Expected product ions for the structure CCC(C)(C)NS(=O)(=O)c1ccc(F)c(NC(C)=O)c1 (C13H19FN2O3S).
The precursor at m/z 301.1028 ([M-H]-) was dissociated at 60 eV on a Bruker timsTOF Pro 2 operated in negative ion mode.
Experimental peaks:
63.964:5 88.019:3 89.028:5 90.034:4 91.019:26 109.034:15 131.038:100 146.048:3 147.055:4 152.052:7
CCS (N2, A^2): 167.8
